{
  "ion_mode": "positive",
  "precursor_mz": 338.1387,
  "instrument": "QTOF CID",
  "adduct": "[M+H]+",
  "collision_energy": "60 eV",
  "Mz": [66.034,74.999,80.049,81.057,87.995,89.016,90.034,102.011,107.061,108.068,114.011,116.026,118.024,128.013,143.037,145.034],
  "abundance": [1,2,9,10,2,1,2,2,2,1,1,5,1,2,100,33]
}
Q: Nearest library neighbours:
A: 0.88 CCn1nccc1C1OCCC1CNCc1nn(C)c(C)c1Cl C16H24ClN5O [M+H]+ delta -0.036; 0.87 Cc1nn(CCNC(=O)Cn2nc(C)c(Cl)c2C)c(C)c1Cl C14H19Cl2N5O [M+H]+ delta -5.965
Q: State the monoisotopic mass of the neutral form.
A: 337.1306
Q: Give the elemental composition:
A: C15H20ClN5O2
Q: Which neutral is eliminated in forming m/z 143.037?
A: C9H13N3O2
Q: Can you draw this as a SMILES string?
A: Cc1nnc(C23COCC2CN(Cc2nn(C)c(C)c2Cl)C3)o1
